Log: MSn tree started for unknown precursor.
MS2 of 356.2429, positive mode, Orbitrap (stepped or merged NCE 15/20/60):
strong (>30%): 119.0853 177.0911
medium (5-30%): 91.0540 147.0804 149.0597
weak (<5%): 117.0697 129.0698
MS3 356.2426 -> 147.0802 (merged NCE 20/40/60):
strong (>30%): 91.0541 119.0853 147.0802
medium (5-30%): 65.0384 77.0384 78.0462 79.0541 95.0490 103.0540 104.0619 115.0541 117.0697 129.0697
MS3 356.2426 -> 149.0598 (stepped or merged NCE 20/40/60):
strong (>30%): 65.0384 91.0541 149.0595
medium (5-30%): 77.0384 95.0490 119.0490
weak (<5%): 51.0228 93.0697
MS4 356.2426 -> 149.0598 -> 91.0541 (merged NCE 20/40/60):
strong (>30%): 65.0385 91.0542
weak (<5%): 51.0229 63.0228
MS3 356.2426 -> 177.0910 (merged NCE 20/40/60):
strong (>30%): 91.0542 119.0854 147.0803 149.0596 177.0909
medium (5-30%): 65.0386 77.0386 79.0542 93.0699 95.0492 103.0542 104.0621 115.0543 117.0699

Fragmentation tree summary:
C19H34NO5+ -(C9H23NO4)-> C10H11O+
C19H34NO5+ -(C10H25NO3)-> C9H9O2+ -(C2H2O2)-> C7H7+
C19H34NO5+ -(C8H21NO3)-> C11H13O2+
Ion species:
[M+NH4]+
Which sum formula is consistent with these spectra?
C19H30O5
Likely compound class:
Benzodioxoles
Give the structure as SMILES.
CCCCOCCOCCOCc1cc2c(cc1CCC)OCO2
Identified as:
Piperonyl butoxide
